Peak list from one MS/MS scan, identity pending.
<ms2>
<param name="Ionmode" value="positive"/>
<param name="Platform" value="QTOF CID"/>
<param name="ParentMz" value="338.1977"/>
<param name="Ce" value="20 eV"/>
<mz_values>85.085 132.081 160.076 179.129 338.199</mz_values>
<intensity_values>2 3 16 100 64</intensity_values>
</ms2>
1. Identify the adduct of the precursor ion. [M+H]+
2. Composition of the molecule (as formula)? C19H23N5O
3. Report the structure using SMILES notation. O=C(C1CCCc2cccnc21)N1CCC(Nc2cccnn2)CC1
